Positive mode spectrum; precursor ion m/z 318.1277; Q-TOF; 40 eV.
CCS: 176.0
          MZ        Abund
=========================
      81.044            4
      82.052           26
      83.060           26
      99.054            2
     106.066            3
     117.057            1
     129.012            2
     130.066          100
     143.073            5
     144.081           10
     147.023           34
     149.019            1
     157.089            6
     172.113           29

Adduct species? [M+H]+. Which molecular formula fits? C16H19N3O2S. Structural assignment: Cn1cc(S(=O)(=O)N2CC3(CCCC3)c3ccccc32)cn1.
